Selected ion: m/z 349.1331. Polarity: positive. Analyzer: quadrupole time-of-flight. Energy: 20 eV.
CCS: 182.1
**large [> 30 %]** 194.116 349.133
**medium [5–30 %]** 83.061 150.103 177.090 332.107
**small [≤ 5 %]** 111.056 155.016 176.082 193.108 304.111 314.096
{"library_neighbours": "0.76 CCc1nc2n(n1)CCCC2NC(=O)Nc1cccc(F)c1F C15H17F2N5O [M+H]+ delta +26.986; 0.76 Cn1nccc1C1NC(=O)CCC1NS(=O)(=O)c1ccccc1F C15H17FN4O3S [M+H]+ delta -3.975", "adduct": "[M+H]+", "formula": "C16H20N4O3S", "fragments": "332.107 C16H18N3O3S+, 314.096 C16H16N3O2S+, 193.108 C9H13N4O+, 176.082 C9H10N3O+, 150.103 C8H12N3+, 111.056 C5H7N2O+, 83.061 C4H7N2+", "smiles": "Cc1cccc(S(=O)(=O)NC2CCC(=O)NC2c2ccnn2C)c1"}
